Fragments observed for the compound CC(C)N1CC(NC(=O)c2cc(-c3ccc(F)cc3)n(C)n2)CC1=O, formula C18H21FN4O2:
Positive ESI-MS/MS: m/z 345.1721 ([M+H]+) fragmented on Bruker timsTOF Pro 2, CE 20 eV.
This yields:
S (above 30% of base peak): [126.0917 [C7H12NO+],203.0620 [C11H8FN2O+],345.1734 [C18H22FN4O2+]]
M (5-30%): [220.0887 [C11H11FN3O+],84.0448 [C4H6NO+]]
Collision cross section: 189.7
